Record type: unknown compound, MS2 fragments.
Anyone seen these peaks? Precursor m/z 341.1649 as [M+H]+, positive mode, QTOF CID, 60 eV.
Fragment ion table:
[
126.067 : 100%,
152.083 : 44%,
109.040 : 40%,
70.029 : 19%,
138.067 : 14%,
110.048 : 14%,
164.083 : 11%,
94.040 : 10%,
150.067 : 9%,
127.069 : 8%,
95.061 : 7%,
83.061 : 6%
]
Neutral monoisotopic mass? 340.1569
Ion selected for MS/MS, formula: C15H25N4O3S+
Assign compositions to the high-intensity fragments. 164.083 C8H10N3O+; 152.083 C7H10N3O+; 150.067 C7H8N3O+; 138.067 C6H8N3O+; 126.067 C5H8N3O+; 110.048 C5H6N2O+; 109.040 C5H5N2O+; 94.040 C4H4N3+
Interpret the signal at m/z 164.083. C8H10N3O+
Proposed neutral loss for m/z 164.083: C7H15NO2S
Elemental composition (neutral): C15H24N4O3S
Total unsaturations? 6
Substructure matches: methoxy; aniline nitrogen; sulfonamide; piperazine; pyrimidine
SMILES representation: COc1ccnc(N2CCN(S(=O)(=O)CC3CCCC3)CC2)n1
